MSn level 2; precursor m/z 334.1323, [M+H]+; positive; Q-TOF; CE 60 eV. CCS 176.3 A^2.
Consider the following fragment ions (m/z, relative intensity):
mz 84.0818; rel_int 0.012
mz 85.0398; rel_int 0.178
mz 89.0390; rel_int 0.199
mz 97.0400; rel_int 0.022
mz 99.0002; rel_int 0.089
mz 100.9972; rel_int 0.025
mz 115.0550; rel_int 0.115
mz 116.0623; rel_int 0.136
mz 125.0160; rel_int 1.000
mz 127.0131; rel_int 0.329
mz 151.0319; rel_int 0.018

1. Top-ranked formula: C17H20ClN3O2
2. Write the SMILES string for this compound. Cc1noc(C(C)C)c1NC(=O)N1CCC1c1ccc(Cl)cc1
3. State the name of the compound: 2-(4-chlorophenyl)-N-[3-methyl-5-(propan-2-yl)-1,2-oxazol-4-yl]azetidine-1-carboxamide
